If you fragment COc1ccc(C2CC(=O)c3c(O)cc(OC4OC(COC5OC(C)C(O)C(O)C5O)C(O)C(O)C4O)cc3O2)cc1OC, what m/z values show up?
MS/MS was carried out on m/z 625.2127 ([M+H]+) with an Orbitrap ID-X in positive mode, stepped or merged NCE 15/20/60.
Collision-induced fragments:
strong (>30%): 153.018 [C7H5O4+] 317.102 [C17H17O6+]
medium (5-30%): 71.049 [C4H7O+] 85.028 [C4H5O2+] 129.054 [C6H9O3+] 147.065 [C6H11O4+] 171.029 [C7H7O5+] 179.034 [C9H7O4+] 191.070 [C11H11O3+] 195.029 [C9H7O5+] 263.055 [C13H11O6+] 359.112 [C19H19O7+] 427.139 [C23H23O8+] 445.149 [C23H25O9+] 463.160 [C23H27O10+] 479.154 [C23H27O11+]
